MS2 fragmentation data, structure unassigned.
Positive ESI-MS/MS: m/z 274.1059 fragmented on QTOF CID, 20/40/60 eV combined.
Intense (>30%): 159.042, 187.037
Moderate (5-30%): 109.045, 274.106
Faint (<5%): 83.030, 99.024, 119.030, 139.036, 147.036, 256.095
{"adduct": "[M+H]+", "formula": "C13H14F3NO2", "smiles": "Cc1ccc(C(=O)NC2CC(O)C2)cc1C(F)(F)F"}
